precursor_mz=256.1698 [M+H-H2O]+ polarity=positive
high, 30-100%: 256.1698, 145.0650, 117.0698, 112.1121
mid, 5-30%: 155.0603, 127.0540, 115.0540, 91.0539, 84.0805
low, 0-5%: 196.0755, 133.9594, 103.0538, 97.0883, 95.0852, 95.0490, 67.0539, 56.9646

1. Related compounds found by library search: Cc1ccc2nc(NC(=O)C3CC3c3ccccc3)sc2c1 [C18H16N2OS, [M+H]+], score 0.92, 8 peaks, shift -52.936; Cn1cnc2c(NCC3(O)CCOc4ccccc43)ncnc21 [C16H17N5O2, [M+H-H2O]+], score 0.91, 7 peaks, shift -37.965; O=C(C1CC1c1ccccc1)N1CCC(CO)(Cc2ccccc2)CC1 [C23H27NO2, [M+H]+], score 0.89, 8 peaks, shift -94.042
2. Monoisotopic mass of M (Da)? 273.1729
3. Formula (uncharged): C17H23NO2
4. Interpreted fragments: 145.0650 C10H9O+, 117.0698 C9H9+, 115.0540 C9H7+, 112.1121 C7H14N+, 91.0539 C7H7+
5. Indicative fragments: 91.0539 = benzyl/tropylium
6. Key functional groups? amide, alcohol, benzene ring, pyrrolidine
7. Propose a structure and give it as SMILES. CC(C)(O)C1CCCN1C(=O)C1CC1c1ccccc1
8. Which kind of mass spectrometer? Orbitrap ID-X
9. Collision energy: merged NCE 20/30/60
